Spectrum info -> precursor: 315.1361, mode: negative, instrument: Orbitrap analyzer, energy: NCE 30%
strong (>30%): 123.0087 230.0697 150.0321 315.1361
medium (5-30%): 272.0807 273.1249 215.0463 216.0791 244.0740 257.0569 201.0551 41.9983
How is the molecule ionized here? [M-H]-. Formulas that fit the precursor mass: C11H26Cl2N4O2 (+0.3 ppm), C10H17F5N6 (-0.3 ppm), C17H26ClFS (+1.9 ppm), C17H20N2O4 (+3.4 ppm), C11H22F2N2O6 (-3.8 ppm); 22 CHNOPSFCl formulas within 5 ppm. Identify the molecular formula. C17H20N2O4. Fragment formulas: 272.0807 C14H12N2O4-; 230.0697 C12H10N2O3-; 150.0321 C8H6O3-. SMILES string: c1(C(=O)NN=Cc2ccc(C)o2)ccc(OC(C)C)c(OC)c1.
